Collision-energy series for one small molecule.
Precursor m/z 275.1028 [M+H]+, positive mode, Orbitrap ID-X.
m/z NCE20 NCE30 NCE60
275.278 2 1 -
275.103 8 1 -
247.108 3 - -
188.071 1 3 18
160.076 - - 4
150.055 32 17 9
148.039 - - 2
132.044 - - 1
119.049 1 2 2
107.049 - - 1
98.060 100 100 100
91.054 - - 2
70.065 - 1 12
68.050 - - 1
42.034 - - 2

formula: C14H14N2O4
smiles: CN1C(=O)CCC(N2Cc3ccc(O)cc3C2=O)C1=O
